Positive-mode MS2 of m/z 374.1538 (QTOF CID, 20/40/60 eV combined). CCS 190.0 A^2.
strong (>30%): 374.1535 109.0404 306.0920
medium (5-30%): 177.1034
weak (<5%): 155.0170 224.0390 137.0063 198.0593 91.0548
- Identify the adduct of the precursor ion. [M+H]+
- Exact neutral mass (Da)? 373.1460
- Precursor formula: C19H24N3O3S+
- Chemical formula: C19H23N3O3S
- Structural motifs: amide, benzene ring, pyrazole
- Proposed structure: Cc1c(C(=O)N2CCS(=O)(=O)c3ccccc3C2)cnn1C1CCCC1
